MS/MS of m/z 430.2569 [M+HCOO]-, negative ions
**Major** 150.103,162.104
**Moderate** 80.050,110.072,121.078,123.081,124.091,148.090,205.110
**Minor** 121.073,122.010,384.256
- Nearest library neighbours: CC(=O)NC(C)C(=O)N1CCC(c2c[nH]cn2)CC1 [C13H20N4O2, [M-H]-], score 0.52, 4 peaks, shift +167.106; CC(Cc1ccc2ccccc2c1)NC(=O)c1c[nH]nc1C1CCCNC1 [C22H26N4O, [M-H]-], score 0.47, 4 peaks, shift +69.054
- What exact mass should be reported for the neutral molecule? 385.2590
- Molecular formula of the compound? C20H31N7O
- Parent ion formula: C21H32N7O3-
- Structure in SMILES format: CCn1nccc1C1CCN(C(=O)NC2CCc3nnc(C(C)C)n3C2)CC1
- Instrument: Bruker timsTOF Pro 2
- Energy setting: 60 eV
- Collision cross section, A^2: 214.8
